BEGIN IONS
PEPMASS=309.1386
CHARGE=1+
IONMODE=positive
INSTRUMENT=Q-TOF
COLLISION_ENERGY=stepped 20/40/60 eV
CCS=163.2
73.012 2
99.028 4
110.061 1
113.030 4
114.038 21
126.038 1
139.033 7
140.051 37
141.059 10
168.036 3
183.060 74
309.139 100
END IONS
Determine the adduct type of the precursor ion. [M+H]+. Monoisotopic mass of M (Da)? 308.1307. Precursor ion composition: C14H21N4O2S+. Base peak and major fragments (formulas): 183.060 C8H11N2OS+; 139.033 C6H7N2S+; 114.038 C5H8NS+; 113.030 C5H7NS+. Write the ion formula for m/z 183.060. C8H11N2OS+. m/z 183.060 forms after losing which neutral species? C6H10N2O. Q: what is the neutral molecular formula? C14H20N4O2S. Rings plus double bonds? 7. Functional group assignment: urea; thiazole. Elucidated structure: Cc1nc(C)c(C(C)NC(=O)NCc2c(C)noc2C)s1.
